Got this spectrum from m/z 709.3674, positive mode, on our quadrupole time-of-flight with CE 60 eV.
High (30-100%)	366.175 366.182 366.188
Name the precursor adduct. [2M+Na]+. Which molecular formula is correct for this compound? C19H25N3O3.
